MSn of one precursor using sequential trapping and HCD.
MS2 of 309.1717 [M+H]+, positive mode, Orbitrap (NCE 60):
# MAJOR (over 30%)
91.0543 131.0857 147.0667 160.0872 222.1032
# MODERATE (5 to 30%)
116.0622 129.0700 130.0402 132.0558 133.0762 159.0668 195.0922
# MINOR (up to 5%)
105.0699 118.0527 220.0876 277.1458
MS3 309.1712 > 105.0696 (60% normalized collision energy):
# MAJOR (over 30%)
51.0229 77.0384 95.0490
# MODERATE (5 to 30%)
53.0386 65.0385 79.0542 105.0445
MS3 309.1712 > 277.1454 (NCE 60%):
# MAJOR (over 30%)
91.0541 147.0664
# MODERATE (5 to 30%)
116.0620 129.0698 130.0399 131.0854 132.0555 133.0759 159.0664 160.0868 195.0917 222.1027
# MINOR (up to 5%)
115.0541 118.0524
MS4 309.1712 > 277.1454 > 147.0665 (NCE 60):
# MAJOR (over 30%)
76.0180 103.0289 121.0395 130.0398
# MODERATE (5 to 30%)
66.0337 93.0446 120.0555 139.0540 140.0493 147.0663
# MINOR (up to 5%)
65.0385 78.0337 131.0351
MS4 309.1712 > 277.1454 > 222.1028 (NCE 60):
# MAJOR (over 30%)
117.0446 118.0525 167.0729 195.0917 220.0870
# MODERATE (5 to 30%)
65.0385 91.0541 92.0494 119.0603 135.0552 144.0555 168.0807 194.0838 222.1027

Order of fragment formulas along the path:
C18H21N4O+ -(C10H12N4O)-> C8H9+
C18H21N4O+ -(CH4O)-> C17H17N4+ -(C10H10)-> C7H7N4+
C18H21N4O+ -(CH4O)-> C17H17N4+ -(C3H5N)-> C14H12N3+
{"formula": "C18H20N4O", "smiles": "CCC(CNc1ncnc2cnccc12)(OC)c1ccccc1", "name": "N-(2-Methoxy-2-phenylbutyl)pyrido[3,4-d]pyrimidin-4-amine"}
